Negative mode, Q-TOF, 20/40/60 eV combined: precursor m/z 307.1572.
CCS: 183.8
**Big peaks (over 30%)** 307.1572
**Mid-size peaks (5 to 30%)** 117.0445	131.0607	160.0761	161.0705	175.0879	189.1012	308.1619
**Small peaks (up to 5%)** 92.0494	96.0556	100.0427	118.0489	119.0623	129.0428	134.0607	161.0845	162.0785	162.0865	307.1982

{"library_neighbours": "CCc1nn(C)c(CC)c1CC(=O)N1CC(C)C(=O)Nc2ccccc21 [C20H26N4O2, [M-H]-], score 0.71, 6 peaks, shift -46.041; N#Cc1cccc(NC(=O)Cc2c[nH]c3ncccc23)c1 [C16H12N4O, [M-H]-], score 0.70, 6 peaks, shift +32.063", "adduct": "[M-H]-", "formula": "C18H20N4O", "fragments": "175.0879 C10H11N2O-; 131.0607 C8H7N2-; 117.0445 C7H5N2-", "name": "N-(3-{1-[({imidazo[1,2-a]pyridin-3-yl}methyl)amino]ethyl}phenyl)acetamide", "smiles": "CC(=O)Nc1cccc(C(C)NCc2cnc3ccccn23)c1"}
